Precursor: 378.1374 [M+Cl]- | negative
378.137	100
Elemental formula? C14H25N5O3S. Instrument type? Orbitrap ID-X. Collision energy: NCE 15%.
